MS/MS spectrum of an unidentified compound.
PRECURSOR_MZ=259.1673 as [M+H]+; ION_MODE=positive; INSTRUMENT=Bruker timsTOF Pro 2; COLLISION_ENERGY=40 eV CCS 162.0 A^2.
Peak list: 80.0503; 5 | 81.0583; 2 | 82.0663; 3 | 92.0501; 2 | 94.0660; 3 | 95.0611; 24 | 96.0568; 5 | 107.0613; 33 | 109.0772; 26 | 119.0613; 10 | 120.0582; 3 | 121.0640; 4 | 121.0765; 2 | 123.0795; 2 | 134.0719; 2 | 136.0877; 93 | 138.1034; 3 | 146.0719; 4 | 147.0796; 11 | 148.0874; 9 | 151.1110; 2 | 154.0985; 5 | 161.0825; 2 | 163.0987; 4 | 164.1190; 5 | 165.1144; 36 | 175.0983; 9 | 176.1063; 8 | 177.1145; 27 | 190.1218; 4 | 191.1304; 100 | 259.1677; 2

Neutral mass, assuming [M+H]+: 259.1673 - 1.0073 = 258.1600 Da.
Candidates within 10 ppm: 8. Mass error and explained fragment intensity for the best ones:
C10H19FN6O -1.6 ppm, 59%
C13H18N6 +2.8 ppm, 98%
C7H20F2N6O2 -6.0 ppm, 18%
C12H22N2O4 +8.0 ppm, 19%
Looks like C13H18N6 is the answer: fragments fit, +2.8 ppm, RDBE 8.
Proposed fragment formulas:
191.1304 C10H15N4+, loss of C3H4N2
177.1145 C9H13N4+, loss of C4H6N2
165.1144 C8H13N4+, loss of C5H6N2
136.0877 C7H10N3+, loss of C6H9N3
107.0613 C6H7N2+, loss of C7H12N4
Interpreted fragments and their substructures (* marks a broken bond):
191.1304 *C1CN(c2nc(C)cc(N(C)C)n2)C1
136.0877 *c1nc(C)cc(N(C)C)n1
107.0613 *CC(C*)n1cccn1
Taken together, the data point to Cc1cc(N(C)C)nc(N2CC(n3cccn3)C2)n1 (C13H18N6).
